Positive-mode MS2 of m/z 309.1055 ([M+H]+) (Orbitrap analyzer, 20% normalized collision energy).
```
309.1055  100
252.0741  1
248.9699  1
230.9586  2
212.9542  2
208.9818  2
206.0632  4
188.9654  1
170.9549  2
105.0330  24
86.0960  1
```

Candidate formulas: C18H16N2OS (-0.4 ppm), C12H15F3N2O4 (-0.5 ppm), C8H20ClF2N4O2P (+0.6 ppm), C10H20N4O3S2 (+1.8 ppm), C13H16F4N2S (+3.9 ppm); 24 CHNOPSFCl formulas within 5 ppm
What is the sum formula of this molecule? C18H16N2OS
Give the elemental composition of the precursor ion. C18H17N2OS+
Fragment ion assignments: 105.0330 C7H5O+
What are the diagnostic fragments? 105.0330 = benzoyl
What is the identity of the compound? 1-benzoyl-4-methyl-3-(4-methylphenyl)-1,3-dihydro-2H-imidazole-2-thione
Elucidated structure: Cc1ccc(-n2c(C)cn(C(=O)c3ccccc3)c2=S)cc1
